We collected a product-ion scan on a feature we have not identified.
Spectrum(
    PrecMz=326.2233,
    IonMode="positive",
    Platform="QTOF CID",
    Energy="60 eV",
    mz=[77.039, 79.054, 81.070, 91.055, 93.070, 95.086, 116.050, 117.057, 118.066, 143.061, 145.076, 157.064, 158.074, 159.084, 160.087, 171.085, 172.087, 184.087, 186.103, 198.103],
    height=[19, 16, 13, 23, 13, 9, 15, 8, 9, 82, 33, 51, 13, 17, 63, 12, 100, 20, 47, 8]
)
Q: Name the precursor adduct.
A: [M+H]+
Q: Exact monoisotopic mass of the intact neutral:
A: 325.2154
Q: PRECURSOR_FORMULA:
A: C20H28N3O+
Q: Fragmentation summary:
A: 172.087 C10H10N3+, 160.087 C9H10N3+, 143.061 C9H7N2+
Q: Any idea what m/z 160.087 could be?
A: C9H10N3+
Q: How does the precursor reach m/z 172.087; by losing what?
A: C10H18O
Q: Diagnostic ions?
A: 77.039 = phenyl
Q: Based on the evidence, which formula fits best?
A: C20H27N3O
Q: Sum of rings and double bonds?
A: 9
Q: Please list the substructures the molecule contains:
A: alcohol, aniline nitrogen, benzene ring, pyrrolidine, pyrimidine
Q: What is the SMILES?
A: Cc1ccc2ncnc(N3CCCC3C3CC(C)CCC3O)c2c1
Q: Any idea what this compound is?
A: 4-methyl-2-[1-(6-methylquinazolin-4-yl)pyrrolidin-2-yl]cyclohexan-1-ol
